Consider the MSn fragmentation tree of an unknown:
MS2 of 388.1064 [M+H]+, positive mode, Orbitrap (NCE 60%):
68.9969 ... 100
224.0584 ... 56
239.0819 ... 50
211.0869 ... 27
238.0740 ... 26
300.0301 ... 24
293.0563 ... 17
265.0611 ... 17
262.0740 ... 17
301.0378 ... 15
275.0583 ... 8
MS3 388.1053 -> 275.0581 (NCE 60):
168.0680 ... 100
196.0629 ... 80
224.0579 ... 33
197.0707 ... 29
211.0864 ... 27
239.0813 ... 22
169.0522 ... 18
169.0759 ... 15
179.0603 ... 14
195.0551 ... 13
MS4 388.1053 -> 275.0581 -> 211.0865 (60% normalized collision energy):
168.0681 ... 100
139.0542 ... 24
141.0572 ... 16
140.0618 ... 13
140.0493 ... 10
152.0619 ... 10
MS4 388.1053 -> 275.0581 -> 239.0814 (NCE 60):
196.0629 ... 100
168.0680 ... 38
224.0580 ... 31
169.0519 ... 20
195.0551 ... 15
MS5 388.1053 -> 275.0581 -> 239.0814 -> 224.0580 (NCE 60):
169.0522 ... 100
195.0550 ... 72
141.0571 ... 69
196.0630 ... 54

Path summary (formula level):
C19H19ClN3O4+ -(C5H7NO2)-> C14H12ClN2O2+ -(ClH)-> C14H11N2O2+ -(CH3)-> C13H8N2O2+
formula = C19H18ClN3O4
smiles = CCNC(=O)c1[nH]nc(-c2cc(Cl)c(O)cc2O)c1-c1ccc(OC)cc1
